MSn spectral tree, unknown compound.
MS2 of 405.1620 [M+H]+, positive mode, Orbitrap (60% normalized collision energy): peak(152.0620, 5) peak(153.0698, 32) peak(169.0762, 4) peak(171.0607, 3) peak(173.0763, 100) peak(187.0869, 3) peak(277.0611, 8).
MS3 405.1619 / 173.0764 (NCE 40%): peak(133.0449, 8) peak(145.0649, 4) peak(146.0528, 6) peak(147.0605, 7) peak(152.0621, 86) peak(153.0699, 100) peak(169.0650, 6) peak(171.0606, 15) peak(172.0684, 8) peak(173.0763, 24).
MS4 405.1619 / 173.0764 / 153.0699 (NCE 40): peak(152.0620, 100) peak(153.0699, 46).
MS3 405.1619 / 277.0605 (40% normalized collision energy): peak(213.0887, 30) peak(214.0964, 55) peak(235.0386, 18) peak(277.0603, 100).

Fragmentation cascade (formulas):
C24H22FN2O3+, minus C12H12N2O3 gives C12H10F+, minus FH gives C12H9+
Question: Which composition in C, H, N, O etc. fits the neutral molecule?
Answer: C24H21FN2O3
Question: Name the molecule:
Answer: ONO-AE3-208
Question: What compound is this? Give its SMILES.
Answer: CC(C(=O)Nc1cc(C#N)ccc1CCCC(=O)O)c1ccc(F)c2ccccc12
